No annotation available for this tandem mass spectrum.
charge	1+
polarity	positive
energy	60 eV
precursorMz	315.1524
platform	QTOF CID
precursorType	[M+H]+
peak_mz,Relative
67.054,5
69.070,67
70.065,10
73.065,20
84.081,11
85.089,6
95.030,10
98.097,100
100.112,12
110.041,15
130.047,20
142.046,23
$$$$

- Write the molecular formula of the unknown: C15H20F2N2O3
- Functional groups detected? ester, amide, methoxy, secondary amine, benzene ring, aryl fluoride
- Structure, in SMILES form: COC(=O)C(NCC(=O)Nc1ccc(F)cc1F)C(C)(C)C
